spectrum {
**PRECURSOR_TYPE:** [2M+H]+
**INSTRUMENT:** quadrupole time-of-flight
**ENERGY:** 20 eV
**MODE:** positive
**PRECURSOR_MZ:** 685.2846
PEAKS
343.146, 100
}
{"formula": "C19H19FN2O3"}
